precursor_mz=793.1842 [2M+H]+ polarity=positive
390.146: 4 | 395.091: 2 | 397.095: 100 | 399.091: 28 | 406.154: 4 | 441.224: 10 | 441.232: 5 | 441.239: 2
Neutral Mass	396.0877
Formula	C21H17ClN2O4
Instrument	Bruker timsTOF Pro 2
Collision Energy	20 eV
Ccs	279.7
